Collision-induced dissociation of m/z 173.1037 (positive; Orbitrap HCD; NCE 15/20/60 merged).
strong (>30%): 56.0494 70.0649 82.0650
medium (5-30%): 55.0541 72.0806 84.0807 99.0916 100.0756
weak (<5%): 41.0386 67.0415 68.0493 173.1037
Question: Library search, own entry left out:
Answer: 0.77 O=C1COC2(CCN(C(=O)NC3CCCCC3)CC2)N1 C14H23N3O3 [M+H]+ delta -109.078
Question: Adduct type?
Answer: [M+H]+
Question: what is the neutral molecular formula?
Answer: C6H12N4O2
Question: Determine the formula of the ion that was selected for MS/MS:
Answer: C6H13N4O2+
Question: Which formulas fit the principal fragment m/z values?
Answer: 100.0756 C5H10NO+; 84.0807 C5H10N+; 82.0650 C5H8N+; 72.0806 C4H10N+; 70.0649 C4H8N+; 68.0493 C4H6N+; 56.0494 C3H6N+; 55.0541 C4H7+
Question: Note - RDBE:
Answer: 3
Question: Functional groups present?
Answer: carboxylic acid, primary amine
Question: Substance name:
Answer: azidonorleucine
Question: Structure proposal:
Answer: N(CCCCC(N)C(=O)O)=[N+]=[N-]
